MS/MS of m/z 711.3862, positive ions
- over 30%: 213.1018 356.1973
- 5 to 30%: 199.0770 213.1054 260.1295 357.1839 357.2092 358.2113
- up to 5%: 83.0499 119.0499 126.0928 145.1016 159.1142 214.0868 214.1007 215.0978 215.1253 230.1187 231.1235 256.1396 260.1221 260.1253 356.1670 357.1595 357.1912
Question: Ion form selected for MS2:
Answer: [2M+H]+
Question: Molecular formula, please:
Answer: C20H25N3O3
Question: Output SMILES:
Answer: Cc1cc(C)n(Cc2cccc(C(=O)N3CCOCC34CCOC4)c2)n1
Question: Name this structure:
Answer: 6-{3-[(3,5-dimethyl-1H-pyrazol-1-yl)methyl]benzoyl}-2,9-dioxa-6-azaspiro[4.5]decane
Question: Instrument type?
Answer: Bruker timsTOF Pro 2
Question: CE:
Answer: 60 eV
Question: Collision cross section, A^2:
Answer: 255.6
